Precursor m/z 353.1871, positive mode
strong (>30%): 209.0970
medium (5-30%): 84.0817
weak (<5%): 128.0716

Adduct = [M+H]+
Candidate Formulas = C15H30Cl2N4O (+0.4 ppm), C21H24N2O3 (+3.2 ppm), C19H21FN6 (-3.8 ppm), C16H30FO5P (-4.7 ppm); 47 CHNOPSFCl formulas within 10 ppm
Formula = C21H24N2O3
Fragments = 209.0970 C15H13O+, 128.0716 C6H10NO2+, 84.0817 C5H10N+
Groups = alcohol, urea, benzene ring, piperidine
Smiles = c1cc(-c2ccc(CNC(=O)N3CCCC(O)C3)cc2)cc2c1OCC2
Instrument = Bruker timsTOF Pro 2
Collision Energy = 40 eV
Ccs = 193.8
